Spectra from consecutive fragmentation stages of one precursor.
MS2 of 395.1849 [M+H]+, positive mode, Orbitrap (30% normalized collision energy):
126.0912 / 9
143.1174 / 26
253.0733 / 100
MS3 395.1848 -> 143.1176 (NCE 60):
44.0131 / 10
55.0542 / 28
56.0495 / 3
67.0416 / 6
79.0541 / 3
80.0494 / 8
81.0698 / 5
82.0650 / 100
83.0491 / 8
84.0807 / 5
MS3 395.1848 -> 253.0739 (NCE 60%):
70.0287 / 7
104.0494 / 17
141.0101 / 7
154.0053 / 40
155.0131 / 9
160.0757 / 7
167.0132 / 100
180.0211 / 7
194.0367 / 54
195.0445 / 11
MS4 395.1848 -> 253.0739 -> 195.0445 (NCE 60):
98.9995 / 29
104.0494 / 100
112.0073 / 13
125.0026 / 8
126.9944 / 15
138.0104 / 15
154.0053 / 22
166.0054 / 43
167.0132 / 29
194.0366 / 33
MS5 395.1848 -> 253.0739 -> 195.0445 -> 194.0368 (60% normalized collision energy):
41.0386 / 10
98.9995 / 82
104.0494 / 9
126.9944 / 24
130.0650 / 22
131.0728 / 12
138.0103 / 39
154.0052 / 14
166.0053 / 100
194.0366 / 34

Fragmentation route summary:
C19H28ClN4O3+ -(C12H13ClN2O2)-> C7H15N2O+
C19H28ClN4O3+ -(C7H14N2O)-> C12H14ClN2O2+ -(C2H4NO)-> C10H10ClNO+ -(H)-> C10H9ClNO+
Formula: C19H27ClN4O3. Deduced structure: COc1ccc(Cl)cc1N1CCC(NC(=O)N2CCC(CC(N)=O)CC2)C1. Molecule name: 4-(carbamoylmethyl)-N-[1-(5-chloro-2-methoxyphenyl)pyrrolidin-3-yl]piperidine-1-carboxamide.
